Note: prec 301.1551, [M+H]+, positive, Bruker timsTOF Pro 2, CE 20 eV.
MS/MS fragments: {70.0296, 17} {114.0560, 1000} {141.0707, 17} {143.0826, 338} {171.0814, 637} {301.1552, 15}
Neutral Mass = 300.1474
Candidate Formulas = C17H20N2O3 (+1.4 ppm), C11H21N6O2P (+4.9 ppm), C9H25ClN6OS (-6.9 ppm), C17H23ClF2 (+7.3 ppm), C17H20F4 (-7.6 ppm); 33 CHNOPSFCl formulas within 10 ppm
Formula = C17H20N2O3
Smiles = COc1ccc2ccccc2c1CNC(=O)N1CCOCC1
